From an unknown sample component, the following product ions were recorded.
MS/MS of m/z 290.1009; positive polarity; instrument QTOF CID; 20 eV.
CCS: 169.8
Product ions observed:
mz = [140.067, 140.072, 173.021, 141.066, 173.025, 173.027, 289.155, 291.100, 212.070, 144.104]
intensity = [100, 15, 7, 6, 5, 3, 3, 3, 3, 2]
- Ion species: [M+Na]+
- Proposed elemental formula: C13H17NO5
- Please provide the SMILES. Oc1ccc(OC)cc1C(=O)OC(C)C(=O)NCC
